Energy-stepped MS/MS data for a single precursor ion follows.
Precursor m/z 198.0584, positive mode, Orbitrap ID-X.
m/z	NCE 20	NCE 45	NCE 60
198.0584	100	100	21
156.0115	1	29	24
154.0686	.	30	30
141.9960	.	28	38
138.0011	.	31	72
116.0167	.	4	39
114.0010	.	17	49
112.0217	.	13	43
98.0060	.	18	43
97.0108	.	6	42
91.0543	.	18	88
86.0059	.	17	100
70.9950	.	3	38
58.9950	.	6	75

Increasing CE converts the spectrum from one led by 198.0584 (C9H12NO2S+) to one led by 86.0059 (C3H4NS+).
Question: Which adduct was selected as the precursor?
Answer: [M+H]+
Question: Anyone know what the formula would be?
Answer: C9H11NO2S
Question: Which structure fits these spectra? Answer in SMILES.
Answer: c1(C2CCCC2)ncsc1C(=O)O
